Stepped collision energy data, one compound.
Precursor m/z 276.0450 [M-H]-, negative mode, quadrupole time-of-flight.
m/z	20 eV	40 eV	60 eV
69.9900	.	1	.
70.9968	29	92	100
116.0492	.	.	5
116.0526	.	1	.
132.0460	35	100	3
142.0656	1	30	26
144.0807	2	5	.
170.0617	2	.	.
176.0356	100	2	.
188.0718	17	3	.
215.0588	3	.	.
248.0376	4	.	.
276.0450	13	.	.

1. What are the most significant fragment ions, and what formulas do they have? 176.0356 C9H6NO3-, 132.0460 C8H6NO-
2. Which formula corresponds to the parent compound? C12H11N3O3S
3. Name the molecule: 3-methyl-4-(4-methyl-1,2,3-thiadiazole-5-amido)benzoic acid
4. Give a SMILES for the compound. Cc1cc(C(=O)O)ccc1NC(=O)c1snnc1C
